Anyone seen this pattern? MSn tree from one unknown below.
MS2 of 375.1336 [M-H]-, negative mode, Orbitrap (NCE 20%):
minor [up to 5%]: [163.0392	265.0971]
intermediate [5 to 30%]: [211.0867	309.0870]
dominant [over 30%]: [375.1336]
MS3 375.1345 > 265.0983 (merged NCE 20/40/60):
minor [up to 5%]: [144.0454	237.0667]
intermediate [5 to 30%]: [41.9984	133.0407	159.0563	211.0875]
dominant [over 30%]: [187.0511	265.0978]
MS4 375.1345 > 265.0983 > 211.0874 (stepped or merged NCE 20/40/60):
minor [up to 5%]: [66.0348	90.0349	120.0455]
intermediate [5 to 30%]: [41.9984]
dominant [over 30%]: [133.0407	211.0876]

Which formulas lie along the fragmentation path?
C22H19N2O4- -(C6H6O2)-> C16H13N2O2- -(C3H2O)-> C13H11N2O-
Provide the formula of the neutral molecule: C22H20N2O4. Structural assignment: O=C(Nc1cccc(NC(=O)C2C3CC4OC(=O)C2C4C3)c1)c1ccccc1.
